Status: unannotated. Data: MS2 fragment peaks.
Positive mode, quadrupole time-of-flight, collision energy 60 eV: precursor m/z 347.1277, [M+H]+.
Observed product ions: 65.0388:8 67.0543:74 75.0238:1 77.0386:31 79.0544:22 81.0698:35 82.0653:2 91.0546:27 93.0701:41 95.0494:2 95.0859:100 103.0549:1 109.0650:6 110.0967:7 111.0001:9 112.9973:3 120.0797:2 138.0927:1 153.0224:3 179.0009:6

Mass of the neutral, [M+H]+ basis: 347.1277 - 1.0073 = 346.1204 Da
Mass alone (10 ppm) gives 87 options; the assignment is C17H19ClN4O2, error +2.2 ppm, RDBE 10.
Product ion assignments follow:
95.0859 C7H11+, loss of C10H9ClN4O2
93.0701 C7H9+, loss of C10H11ClN4O2
91.0546 C7H7+, loss of C10H13ClN4O2
81.0698 C6H9+, loss of C11H11ClN4O2
79.0544 C6H7+, loss of C11H13ClN4O2
77.0386 C6H5+, loss of C11H15ClN4O2; phenyl
67.0543 C5H7+, loss of C12H13ClN4O2
Bond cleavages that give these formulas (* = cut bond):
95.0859 *CCC1(C*)CCC1
93.0701 *CCC1(C*)CCC1
77.0386 *c1cccc(*)c1
Record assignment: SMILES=O=C(NCc1nc(-c2cccc(Cl)c2)no1)N1CCC2(CCC2)C1; formula=C17H19ClN4O2
